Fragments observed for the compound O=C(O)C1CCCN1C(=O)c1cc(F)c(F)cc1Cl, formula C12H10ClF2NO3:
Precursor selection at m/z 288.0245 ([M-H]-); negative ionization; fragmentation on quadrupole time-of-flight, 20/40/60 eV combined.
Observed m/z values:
+ (≤ 5 %):
140.050	160.057	224.029
++ (5–30 %):
146.982	179.031	180.026	188.052	244.034
+++ (> 30 %):
208.058	288.024
CCS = 157.6
